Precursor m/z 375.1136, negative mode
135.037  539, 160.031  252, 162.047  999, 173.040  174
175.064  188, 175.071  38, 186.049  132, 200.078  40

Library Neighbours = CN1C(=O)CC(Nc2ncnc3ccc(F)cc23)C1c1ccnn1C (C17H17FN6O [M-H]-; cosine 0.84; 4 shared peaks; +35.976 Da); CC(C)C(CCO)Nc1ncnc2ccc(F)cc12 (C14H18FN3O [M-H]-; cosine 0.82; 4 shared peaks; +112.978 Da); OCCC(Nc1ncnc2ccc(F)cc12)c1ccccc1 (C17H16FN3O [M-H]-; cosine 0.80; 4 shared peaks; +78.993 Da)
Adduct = [M+Cl]-
Candidate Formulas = C17H17FN6O (-1.7 ppm), C10H22FN6O4P (+5.2 ppm), C9H18F2N8O4 (+6.7 ppm); 62 CHNOPSFCl formulas within 10 ppm
Formula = C17H17FN6O
Precursor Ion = C17H17ClFN6O-
Groups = lactam, benzene ring, pyrazole, pyrimidine, aryl fluoride
Smiles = Cn1nccc1C1NC(=O)CCC1Nc1ncnc2ccc(F)cc12
Instrument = Bruker timsTOF Pro 2
Collision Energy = 60 eV
Ccs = 261.9
